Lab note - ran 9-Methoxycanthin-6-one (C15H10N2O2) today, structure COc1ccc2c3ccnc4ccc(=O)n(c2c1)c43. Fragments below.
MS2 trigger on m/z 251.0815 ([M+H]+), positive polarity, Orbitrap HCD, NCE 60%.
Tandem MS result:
208.063 999 C13H8N2O+
236.058 325 C14H8N2O2+
180.068 254
251.082 62 C15H11N2O2+
